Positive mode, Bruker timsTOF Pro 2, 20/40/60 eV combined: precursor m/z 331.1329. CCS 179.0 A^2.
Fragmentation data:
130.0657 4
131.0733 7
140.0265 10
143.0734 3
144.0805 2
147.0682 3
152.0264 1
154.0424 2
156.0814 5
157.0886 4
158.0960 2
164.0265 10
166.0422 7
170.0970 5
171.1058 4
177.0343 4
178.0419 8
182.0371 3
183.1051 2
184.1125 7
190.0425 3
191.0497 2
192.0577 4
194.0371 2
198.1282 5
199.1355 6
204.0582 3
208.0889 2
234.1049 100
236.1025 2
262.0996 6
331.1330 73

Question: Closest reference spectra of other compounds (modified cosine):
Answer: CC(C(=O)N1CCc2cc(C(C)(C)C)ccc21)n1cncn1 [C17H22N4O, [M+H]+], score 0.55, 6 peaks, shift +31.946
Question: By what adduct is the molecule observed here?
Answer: [M+H]+
Question: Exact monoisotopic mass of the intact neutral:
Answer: 330.1247
Question: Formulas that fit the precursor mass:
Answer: C14H22N2O5S (+2.1 ppm), C17H19ClN4O (+2.7 ppm), C11H21ClF2N4O3 (-4.2 ppm); 63 CHNOPSFCl formulas within 10 ppm
Question: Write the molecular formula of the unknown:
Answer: C17H19ClN4O
Question: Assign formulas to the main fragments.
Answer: 234.1049 C14H17ClN+; 164.0265 C9H7ClN+; 140.0265 C7H7ClN+
Question: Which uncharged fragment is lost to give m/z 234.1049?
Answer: C3H3N3O
Question: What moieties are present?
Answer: amide, benzene ring, aryl chloride
Question: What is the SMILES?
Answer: CC(C(=O)N1CC2(CCCC2)c2cccc(Cl)c21)n1cncn1
